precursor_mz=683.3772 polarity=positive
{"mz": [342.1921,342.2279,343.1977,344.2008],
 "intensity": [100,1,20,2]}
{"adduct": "[2M+H]+", "neutral_mass": "341.1852", "formula": "C18H23N5O2", "instrument": "Bruker timsTOF Pro 2", "collision_energy": "20 eV", "ccs": "250.1"}
